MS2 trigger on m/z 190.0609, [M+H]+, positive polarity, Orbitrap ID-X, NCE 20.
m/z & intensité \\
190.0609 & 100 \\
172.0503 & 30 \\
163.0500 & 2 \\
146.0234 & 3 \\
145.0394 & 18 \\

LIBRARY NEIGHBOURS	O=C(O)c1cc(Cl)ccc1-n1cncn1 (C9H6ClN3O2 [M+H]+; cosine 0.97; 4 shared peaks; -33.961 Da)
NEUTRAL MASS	189.0538
FORMULA	C9H7N3O2
PRECURSOR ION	C9H8N3O2+
GROUPS	carboxylic acid, benzene ring
SMILES	c1ccc(C(=O)O)c(-n2cncn2)c1
